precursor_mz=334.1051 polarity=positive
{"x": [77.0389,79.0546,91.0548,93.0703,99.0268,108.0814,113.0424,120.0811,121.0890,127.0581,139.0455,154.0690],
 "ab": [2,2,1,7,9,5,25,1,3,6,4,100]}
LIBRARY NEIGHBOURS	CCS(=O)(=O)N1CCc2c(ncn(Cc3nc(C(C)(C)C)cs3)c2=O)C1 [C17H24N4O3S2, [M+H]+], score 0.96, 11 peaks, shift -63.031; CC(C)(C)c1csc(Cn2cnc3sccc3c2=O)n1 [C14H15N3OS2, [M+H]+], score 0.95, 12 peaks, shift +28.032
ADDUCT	[M+H]+
CANDIDATE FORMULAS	C10H17Cl2N9 (-1.7 ppm), C16H19N3OS2 (+2.6 ppm), C7H18Cl2FN9O (-5.2 ppm), C11H17FN5O4P (-7.2 ppm); 72 CHNOPSFCl formulas within 10 ppm
FORMULA	C16H19N3OS2
SMILES	CCc1cc2c(=O)n(Cc3nc(C(C)(C)C)cs3)cnc2s1
INSTRUMENT	Bruker timsTOF Pro 2
COLLISION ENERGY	40 eV
CCS	180.1
